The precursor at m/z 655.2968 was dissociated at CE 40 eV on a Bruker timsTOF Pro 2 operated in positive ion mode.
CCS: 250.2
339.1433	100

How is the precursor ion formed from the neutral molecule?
[2M+Na]+
What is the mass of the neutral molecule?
316.1535
Proposed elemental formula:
C16H20N4O3
